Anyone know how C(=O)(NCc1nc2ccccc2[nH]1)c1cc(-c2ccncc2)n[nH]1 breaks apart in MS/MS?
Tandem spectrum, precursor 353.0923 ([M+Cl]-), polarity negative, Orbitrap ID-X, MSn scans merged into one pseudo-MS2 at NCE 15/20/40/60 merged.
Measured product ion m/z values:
dominant (30-100%): m/z 41.9983; 144.0566; 187.0622; 317.1154
intermediate (5-30%): m/z 117.0458; 146.0721; 172.0515
minor (0-5%): m/z 169.0516
